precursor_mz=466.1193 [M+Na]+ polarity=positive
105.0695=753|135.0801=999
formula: C25H21N3O3S
smiles: COc1ccc(CCn2c(-c3cccs3)nc3c(c(=O)c4ccccc4n3C)c2=O)cc1
instrument: Orbitrap ID-X
collision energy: NCE 60%
